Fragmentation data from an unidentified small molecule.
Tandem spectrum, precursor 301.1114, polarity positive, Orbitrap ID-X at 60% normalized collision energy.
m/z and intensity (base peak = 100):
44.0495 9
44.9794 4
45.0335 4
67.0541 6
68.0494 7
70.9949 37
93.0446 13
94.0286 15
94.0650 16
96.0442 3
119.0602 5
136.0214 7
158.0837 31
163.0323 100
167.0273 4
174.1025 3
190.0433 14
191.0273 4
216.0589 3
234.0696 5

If [M+H]+ is correct, the neutral compound is 301.1114 - 1.0073 = 300.1041 Da.
Searched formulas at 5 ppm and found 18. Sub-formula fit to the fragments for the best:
C14H18ClFN2O2 +0.1 ppm, 81%
C15H16N4OS -1.2 ppm, 100%
C9H15F3N4O4 -1.4 ppm, 59%
C7H18ClFN8S -2.2 ppm, 83%
C8H13FN10S +3.9 ppm, 88%
Result: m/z 234.0696 explained (C11H12N3OS+, C15H16N4OS); not explained (C8H13FN10S).
Taking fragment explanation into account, C15H16N4OS ranks highest (-1.2 ppm; RDBE 10).
Subformula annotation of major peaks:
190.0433 C9H8N3S+, loss of C6H9NO
163.0323 C8H7N2S+, loss of C7H10N2O
94.0650 C6H8N+, loss of C9H9N3OS
68.0494 C4H6N+, loss of C11H11N3OS
44.0495 C2H6N+, loss of C13H11N3OS
Structure: c1(-n2cccc2)nc(CC(=O)NCCn2cccc2)cs1 (C15H16N4OS).
